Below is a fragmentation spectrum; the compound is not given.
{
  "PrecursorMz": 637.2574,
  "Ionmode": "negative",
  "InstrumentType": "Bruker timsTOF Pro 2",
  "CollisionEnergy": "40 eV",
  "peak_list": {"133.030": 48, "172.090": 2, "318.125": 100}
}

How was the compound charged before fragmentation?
[2M-H]-
Neutral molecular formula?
C19H17N3O2
Compound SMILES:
Cc1cnn(-c2ccccc2)c1NC(=O)C1COc2ccccc21
Compound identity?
N-(4-methyl-1-phenyl-1H-pyrazol-5-yl)-2,3-dihydro-1-benzofuran-3-carboxamide
